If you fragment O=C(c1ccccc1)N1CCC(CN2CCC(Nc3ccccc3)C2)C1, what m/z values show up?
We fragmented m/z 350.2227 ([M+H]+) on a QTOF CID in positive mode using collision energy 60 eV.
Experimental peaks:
ABUNDANT [30-100%]:
77.040 [C6H5+], 84.082 [C5H10N+], 105.034 [C7H5O+]
LESS ABUNDANT [5-30%]:
104.050 [C7H6N+], 118.066 [C8H8N+], 120.082 [C8H10N+], 132.081 [C9H10N+], 174.092 [C11H12NO+]
